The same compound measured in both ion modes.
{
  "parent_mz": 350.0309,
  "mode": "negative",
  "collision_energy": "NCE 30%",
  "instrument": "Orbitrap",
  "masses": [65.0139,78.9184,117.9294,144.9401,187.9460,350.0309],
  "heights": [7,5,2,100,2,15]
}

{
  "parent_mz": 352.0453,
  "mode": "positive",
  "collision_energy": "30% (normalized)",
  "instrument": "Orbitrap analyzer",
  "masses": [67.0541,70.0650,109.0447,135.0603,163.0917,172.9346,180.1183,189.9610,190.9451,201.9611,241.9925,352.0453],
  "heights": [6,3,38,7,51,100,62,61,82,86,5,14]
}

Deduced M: 351.0382 from 350.0309 as [M-H]-; 351.0380 from 352.0453 as [M+H]+.
FORMULA: C15H15BrFN3O
FRAGMENTS: from the [M-H]- precursor, 144.9401 C3H2BrN2-; 78.9184 Br-; 65.0139 C3HN2-
SMILES: [nH]1ncc(Br)c1C(=O)N1CCCC1Cc1cccc(F)c1
